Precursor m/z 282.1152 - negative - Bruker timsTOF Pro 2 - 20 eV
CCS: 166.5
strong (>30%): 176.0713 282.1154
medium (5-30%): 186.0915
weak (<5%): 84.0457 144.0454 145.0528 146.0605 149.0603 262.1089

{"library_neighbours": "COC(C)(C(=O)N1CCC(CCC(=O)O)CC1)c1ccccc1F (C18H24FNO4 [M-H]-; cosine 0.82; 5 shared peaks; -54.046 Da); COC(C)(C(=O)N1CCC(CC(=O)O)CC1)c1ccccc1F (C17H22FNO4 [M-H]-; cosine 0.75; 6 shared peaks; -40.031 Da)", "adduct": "[M-H]-", "candidate_formulas": "C14H18FNO4 (+1.7 ppm), C10H23ClN3O2P (+2.9 ppm), C7H21N7OS2 (-8.6 ppm); 23 CHNOPSFCl formulas within 10 ppm", "formula": "C14H18FNO4", "smiles": "COC(C)(C(=O)NC(C)CC(=O)O)c1ccccc1F"}
